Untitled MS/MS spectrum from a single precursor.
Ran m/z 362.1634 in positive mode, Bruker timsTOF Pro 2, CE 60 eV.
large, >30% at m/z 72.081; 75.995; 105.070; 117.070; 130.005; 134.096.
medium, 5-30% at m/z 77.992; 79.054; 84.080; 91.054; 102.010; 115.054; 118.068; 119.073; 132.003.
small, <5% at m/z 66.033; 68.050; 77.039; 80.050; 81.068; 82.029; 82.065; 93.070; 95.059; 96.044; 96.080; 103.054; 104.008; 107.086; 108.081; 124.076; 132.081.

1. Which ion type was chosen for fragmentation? [M+H]+
2. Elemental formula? C19H24ClN3O2
3. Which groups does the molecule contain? amide; tertiary amine; benzene ring; aryl chloride
4. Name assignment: 2-(5-chloro-3-methyl-1,2-oxazol-4-yl)-N-[2-methyl-2-(1,2,3,4-tetrahydroisoquinolin-2-yl)propyl]acetamide
5. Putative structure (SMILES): C(C)(C)(CNC(=O)Cc1c(C)noc1Cl)N1CCc2ccccc2C1
